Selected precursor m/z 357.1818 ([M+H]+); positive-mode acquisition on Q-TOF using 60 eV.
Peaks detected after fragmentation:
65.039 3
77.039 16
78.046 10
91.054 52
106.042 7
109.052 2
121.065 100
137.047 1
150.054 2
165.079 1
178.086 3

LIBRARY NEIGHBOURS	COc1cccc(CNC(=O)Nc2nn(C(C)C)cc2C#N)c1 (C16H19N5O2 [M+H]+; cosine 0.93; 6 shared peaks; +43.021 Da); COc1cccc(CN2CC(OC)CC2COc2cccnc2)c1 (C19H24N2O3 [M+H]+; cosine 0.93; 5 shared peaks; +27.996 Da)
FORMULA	C20H24N2O4
FRAGMENTS	121.065 C8H9O+; 106.042 C7H6O+; 91.054 C7H7+; 78.046 C6H6+; 77.039 C6H5+; 65.039 C5H5+
SMILES	COc1cccc(CN(C)CC(=O)Nc2ccc3c(c2)OCCCO3)c1
NAME	N-(3,4-dihydro-2H-1,5-benzodioxepin-7-yl)-2-{[(3-methoxyphenyl)methyl](methyl)amino}acetamide
